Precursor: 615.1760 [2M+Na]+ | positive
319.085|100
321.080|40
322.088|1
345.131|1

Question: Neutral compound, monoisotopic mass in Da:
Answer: 296.0928
Question: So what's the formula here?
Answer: C14H17ClN2O3
Question: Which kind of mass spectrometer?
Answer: Bruker timsTOF Pro 2
Question: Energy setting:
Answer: 40 eV
Question: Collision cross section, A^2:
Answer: 246.3
